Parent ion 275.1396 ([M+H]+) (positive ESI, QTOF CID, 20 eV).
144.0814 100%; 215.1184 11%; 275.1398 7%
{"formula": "C15H18N2O3", "fragments": "215.1184 C13H15N2O+; 144.0814 C10H10N+", "smiles": "C(=O)(Cn1cc(C)c2ccccc21)NC(C)C(=O)OC"}
